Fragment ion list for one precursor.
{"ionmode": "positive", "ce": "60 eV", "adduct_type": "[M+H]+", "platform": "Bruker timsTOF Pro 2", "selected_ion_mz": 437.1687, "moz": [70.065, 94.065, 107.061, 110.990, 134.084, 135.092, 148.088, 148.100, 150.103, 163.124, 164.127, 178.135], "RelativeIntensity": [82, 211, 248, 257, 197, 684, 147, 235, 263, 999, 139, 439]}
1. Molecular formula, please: C20H28N4O3S2
2. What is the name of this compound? N-{[6-(diethylamino)pyridin-3-yl]methyl}-3-(piperidine-1-sulfonyl)thiophene-2-carboxamide
3. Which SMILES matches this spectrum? CCN(CC)c1ccc(CNC(=O)c2sccc2S(=O)(=O)N2CCCCC2)cn1
